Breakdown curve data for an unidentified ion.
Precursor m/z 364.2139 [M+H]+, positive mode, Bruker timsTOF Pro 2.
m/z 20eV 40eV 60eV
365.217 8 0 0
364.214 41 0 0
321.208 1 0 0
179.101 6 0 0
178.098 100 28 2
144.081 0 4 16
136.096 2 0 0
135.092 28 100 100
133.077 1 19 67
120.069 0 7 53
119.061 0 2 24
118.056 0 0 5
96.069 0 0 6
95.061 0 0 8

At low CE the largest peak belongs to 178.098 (C9H12N3O+); by high CE, 135.092 (C8H11N2+) is largest.
What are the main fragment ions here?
178.098 C9H12N3O+, 144.081 C10H10N+, 135.092 C8H11N2+, 133.077 C8H9N2+, 120.069 C7H8N2+, 119.061 C7H7N2+
Assigned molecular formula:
C21H25N5O
Structure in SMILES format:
Cn1ccnc1C(NC(=O)N1CCCn2c(cc3ccccc32)C1)C1CC1
